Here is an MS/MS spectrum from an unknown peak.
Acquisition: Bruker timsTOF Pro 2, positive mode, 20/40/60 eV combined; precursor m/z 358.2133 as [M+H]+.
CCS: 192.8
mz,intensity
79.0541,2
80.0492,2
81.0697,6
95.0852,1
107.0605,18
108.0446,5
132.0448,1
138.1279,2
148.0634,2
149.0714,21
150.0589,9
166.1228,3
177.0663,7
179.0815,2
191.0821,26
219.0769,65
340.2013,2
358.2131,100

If [M+H]+ is correct, the neutral compound is 358.2133 - 1.0073 = 357.2060 Da.
Only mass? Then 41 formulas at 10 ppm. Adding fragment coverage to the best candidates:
C13H27N9OS +0.3 ppm, 92%
C11H29FN7O3P +1.9 ppm, 69%
C20H27N3O3 +2.2 ppm, 95%
C15H28ClN7O +4.6 ppm, 94%
C14H28N7O2P +5.1 ppm, 62%
Fragments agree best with C20H27N3O3, which has 9 rings plus double bonds and a +2.2 ppm error.
The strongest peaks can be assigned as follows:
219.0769 C11H11N2O3+, loss of C9H17N
191.0821 C10H11N2O2+, loss of C10H17NO
177.0663 C9H9N2O2+, loss of C11H19NO
149.0714 C8H9N2O+, loss of C12H19NO2
108.0446 C6H6NO+, loss of C14H22N2O2
81.0697 C6H9+, loss of C14H19N3O3
These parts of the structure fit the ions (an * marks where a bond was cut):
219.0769 *C(=O)c1cc(NC(C)=O)cc(NC(C)=O)c1
191.0821 *c1cc(NC(C)=O)cc(NC(C)=O)c1
81.0697 *C1CCCCC1*
Formula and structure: C20H27N3O3; C(C)(=O)Nc1cc(NC(C)=O)cc(C(=O)N2CCC3CCCCC3C2)c1
Note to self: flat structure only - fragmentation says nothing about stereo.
